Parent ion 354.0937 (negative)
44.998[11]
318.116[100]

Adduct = [M+Cl]-
Candidate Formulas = C17H21NO3S (+0.3 ppm), C14H19F2NO5 (+3.7 ppm), C10H24ClFN3O3P (+4.7 ppm); 21 CHNOPSFCl formulas within 5 ppm
Formula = C17H21NO3S
Smiles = Cc1cccc(CS(=O)(=O)NCC(O)Cc2ccccc2)c1
Instrument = Orbitrap ID-X
Collision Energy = NCE 15%
